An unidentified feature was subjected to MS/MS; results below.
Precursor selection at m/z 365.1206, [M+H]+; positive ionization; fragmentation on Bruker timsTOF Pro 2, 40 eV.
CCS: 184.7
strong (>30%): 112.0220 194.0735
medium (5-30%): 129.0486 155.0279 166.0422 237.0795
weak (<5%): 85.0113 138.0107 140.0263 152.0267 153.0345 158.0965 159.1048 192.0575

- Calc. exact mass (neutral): 364.1125
- Which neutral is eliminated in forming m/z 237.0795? C5H8N2S
- What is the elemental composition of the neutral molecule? C17H21ClN4OS
- Propose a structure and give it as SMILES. N(C(=O)NCc1ncc(C)s1)C1CCCN(c2ccccc2Cl)C1
